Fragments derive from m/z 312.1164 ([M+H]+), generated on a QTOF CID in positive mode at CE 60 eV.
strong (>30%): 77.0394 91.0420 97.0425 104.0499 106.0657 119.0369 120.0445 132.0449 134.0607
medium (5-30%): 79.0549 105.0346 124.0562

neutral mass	311.1081
precursor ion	C14H16F2N3O3+
fragments	132.0449 C8H6NO+; 120.0445 C7H6NO+; 119.0369 C7H5NO+; 104.0499 C7H6N+; 91.0420 C6H5N+
formula	C14H15F2N3O3
rdbe	8
groups	amide, benzene ring, pyrazole
smiles	CCn1cc(OCC(=O)Nc2ccccc2OC(F)F)cn1
name	N-[2-(difluoromethoxy)phenyl]-2-[(1-ethyl-1H-pyrazol-4-yl)oxy]acetamide
